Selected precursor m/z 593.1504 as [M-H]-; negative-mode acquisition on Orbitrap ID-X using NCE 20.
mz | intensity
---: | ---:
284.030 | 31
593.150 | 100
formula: C27H30O15
